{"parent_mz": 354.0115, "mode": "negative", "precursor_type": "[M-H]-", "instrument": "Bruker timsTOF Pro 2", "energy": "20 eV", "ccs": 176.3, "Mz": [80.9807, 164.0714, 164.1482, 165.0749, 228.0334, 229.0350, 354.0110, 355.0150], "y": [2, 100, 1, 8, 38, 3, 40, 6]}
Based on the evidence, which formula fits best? C14H13NO6S2
In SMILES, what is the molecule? c1sc(S(=O)(=O)Nc2cc(C(=O)OC)ccc2C)cc1C(=O)O
